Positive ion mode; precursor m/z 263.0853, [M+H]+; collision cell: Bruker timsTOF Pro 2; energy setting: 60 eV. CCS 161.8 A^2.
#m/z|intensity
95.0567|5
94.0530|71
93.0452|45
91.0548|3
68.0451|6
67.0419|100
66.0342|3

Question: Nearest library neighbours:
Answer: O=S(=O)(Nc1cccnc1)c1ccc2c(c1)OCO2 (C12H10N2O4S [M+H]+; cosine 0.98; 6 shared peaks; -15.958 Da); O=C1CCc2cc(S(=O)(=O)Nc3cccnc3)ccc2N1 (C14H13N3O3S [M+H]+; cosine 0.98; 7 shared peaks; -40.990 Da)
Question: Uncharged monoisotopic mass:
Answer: 262.0776
Question: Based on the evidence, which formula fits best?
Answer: C13H14N2O2S
Question: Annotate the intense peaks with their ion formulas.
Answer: 94.0530 C5H6N2+; 93.0452 C5H5N2+; 91.0548 C7H7+
Question: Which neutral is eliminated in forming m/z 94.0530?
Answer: C8H9O2S
Question: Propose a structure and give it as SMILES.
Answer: Cc1ccc(S(=O)(=O)Nc2cccnc2)c(C)c1
